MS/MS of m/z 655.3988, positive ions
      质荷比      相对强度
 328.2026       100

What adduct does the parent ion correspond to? [2M+H]+. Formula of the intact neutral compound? C19H25N3O2. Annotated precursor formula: C38H51N6O4+. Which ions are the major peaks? 328.2026 C19H26N3O2+. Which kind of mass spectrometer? Bruker timsTOF Pro 2. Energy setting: 20 eV. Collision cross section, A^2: 244.4.
